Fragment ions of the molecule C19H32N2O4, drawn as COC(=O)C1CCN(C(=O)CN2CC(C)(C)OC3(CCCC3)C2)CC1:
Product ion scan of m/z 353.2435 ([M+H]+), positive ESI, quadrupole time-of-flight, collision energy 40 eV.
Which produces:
79.0543:7 C6H7+
81.0701:12 C6H9+
82.0651:6 C5H8N+
84.0808:100 C5H10N+
98.0965:6 C6H12N+
110.0969:44 C7H12N+
112.0762:17 C6H10NO+
142.0865:15 C7H12NO2+
144.1025:100 C7H14NO2+
152.1436:10 C10H18N+
164.1440:16 C11H18N+
182.1545:68 C11H20NO+
201.1235:12 C9H17N2O3+
255.1707:32 C13H23N2O3+
281.1862:12 C15H25N2O3+
335.2320:6 C19H31N2O3+
Ion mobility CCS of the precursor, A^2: 187.5
